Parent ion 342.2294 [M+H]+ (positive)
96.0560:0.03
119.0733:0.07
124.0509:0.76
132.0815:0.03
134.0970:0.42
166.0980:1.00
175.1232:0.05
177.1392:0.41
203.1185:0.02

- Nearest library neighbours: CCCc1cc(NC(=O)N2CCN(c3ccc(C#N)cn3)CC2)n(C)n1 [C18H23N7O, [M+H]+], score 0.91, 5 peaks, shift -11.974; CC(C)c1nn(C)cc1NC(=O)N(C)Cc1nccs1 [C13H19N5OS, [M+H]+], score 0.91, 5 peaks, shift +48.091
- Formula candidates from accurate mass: C19H27N5O (+1.7 ppm), C13H29F2N5O3 (-5.0 ppm), C16H33F2NO2S (+6.2 ppm), C15H33ClFN3O2 (-7.1 ppm); 18 CHNOPSFCl formulas within 10 ppm
- Determine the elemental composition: C19H27N5O
- Can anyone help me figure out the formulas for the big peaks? 177.1392 C11H17N2+, 166.0980 C8H12N3O+, 134.0970 C9H12N+, 124.0509 C5H6N3O+, 119.0733 C8H9N+
- Structural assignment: Cc1ccccc1N1CCN(C(=O)Nc2cn(C)nc2C(C)C)CC1
- MS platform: Bruker timsTOF Pro 2
- CE: 40 eV
- CCS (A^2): 197.6
